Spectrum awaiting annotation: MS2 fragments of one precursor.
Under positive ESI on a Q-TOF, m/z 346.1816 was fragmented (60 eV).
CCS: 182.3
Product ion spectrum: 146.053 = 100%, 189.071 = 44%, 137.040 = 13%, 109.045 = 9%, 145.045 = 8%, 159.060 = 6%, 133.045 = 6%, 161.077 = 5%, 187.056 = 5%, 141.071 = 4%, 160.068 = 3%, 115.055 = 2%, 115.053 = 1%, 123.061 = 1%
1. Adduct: [M+H]+
2. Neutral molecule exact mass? 345.1740
3. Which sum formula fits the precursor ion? C20H25FNO3+
4. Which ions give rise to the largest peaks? 189.071 C12H10FO+, 159.060 C11H8F+, 146.053 C10H7F+, 145.045 C10H6F+, 109.045 C7H6F+
5. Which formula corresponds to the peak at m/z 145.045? C10H6F+
6. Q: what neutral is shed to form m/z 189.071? C8H15NO2
7. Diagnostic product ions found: 109.045 = fluorobenzyl
8. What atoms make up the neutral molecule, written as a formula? C20H24FNO3
9. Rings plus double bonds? 9
10. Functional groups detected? carboxylic acid; tertiary amine; benzene ring; piperidine; furan; aryl fluoride
11. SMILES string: Cc1cc(F)ccc1-c1ccc(CN2CCCC(CCC(=O)O)C2)o1
